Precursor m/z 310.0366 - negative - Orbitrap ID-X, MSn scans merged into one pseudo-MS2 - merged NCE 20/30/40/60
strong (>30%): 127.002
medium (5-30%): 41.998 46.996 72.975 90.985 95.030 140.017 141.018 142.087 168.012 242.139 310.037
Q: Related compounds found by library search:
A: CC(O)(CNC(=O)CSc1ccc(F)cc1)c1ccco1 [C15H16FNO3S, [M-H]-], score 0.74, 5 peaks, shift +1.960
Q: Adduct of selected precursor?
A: [M-H]-
Q: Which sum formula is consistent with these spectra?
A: C14H14FNO2S2
Q: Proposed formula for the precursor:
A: C14H13FNO2S2-
Q: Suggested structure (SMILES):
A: O=C(CSc1ccc(F)cc1)NCC(O)c1ccsc1
